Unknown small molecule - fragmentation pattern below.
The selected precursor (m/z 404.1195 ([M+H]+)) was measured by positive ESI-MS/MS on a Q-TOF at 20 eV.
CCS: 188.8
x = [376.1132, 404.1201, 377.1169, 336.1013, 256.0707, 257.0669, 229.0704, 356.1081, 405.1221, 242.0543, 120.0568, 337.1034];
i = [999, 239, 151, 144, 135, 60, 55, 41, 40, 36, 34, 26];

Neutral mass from [M+H]+: 404.1195 - 1.0073 = 403.1122 Da.
There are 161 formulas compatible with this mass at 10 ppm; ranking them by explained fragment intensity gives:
C18H16ClF2N7 -0.4 ppm, 89%
C18H15F6N3O +0.7 ppm, 89%
C16H12F3N9O +1.3 ppm, 89%
C13H13F4N9O2 -1.5 ppm, 89%
Tied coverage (C16H12F3N9O / C18H16ClF2N7). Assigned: C16H12F3N9O | +1.3 ppm | RDBE 14
Fragment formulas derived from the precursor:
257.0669 C10H8F3N4O+, loss of C6H5N5
256.0707 C11H9F3N3O+, loss of C5H4N6
242.0543 C10H7F3N3O+, loss of C6H6N6
229.0704 C9H8F3N4+, loss of C7H5N5O
The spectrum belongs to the C16H12F3N9O compound FC(F)(F)C1(c2nc(-c3ccncc3)no2)CCN(c2nccn3nnnc23)C1.
